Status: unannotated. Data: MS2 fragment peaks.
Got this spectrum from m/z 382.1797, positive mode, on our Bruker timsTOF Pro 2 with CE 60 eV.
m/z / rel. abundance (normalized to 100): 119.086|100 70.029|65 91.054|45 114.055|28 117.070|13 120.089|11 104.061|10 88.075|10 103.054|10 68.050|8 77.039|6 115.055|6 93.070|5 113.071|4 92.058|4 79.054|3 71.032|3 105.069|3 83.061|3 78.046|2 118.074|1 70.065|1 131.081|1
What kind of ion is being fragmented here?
[M+H]+
Mass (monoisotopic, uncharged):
381.1722
Formula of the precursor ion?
C18H28N3O4S+
Fragment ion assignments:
119.086 C9H11+; 117.070 C9H9+; 114.055 C5H8NO2+; 104.061 C8H8+; 70.029 C3H4NO+
Formula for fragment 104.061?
C8H8+
Precursor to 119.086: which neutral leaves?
C9H17N3O4S
Which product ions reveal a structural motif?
77.039 = phenyl
Deduce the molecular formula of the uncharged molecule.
C18H27N3O4S
Double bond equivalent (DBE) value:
7
Functional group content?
sulfonamide; urea; benzene ring; piperazine; morpholine
Give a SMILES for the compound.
Cc1cc(C)c(S(=O)(=O)N2CCN(C(=O)N3CCOCC3)CC2)c(C)c1
